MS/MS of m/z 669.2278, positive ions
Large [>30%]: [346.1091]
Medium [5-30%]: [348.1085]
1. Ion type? [2M+Na]+
2. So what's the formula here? C16H21NO4S
3. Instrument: Bruker timsTOF Pro 2
4. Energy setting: 20 eV
5. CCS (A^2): 252.7
